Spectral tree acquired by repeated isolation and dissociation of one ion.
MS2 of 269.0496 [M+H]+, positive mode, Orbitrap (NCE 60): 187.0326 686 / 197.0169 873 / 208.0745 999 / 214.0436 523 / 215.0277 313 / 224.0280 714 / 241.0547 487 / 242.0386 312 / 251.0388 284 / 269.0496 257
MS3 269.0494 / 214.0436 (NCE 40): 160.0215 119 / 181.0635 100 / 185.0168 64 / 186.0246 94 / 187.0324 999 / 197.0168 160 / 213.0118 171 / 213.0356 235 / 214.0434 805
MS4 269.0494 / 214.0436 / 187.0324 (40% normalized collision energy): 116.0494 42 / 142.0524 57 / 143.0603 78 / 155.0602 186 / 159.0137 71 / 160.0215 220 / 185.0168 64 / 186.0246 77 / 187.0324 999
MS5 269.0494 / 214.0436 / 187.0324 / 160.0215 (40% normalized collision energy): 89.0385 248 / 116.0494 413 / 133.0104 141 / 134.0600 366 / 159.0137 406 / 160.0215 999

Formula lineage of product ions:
C13H9N4OS+, minus C2HNO gives C11H8N3S+, minus CHN gives C10H7N2S+, minus CHN gives C9H6NS+
Candidate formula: C13H8N4OS. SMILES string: O=C1Nc2ccc3ncsc3c2C1=Cc1cnc[nH]1.
